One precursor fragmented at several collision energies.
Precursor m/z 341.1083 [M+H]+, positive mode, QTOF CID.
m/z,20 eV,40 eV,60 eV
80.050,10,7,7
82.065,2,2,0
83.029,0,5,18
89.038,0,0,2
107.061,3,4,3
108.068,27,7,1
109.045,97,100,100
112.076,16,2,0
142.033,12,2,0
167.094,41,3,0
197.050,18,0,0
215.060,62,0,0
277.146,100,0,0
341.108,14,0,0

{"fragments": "109.045 C7H6F+; 108.068 C6H8N2+", "formula": "C14H17FN4O3S", "smiles": "COC1CN(S(=O)(=O)Cc2ccccc2F)CC1c1c[nH]nn1"}
